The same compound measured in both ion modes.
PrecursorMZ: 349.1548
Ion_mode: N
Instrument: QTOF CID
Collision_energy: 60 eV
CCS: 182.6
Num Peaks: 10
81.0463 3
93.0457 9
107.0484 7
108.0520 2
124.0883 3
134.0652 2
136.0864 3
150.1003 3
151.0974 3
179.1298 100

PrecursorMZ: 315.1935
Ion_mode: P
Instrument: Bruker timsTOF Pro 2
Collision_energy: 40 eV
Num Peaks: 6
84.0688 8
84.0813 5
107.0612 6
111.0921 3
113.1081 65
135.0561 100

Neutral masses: 314.1854 from 349.1548 as [M+Cl]-, 314.1862 from 315.1935 as [M+H]+.
Q: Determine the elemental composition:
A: C16H22N6O
Q: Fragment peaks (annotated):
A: from the [M+H]+ precursor, 135.0561 C7H7N2O+; 113.1081 C6H13N2+; 107.0612 C6H7N2+; 84.0813 C5H10N+; 84.0688 C4H8N2+
Q: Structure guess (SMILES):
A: CCN1CCN(C(=O)Nc2cnccc2C)CC1c1ncc[nH]1
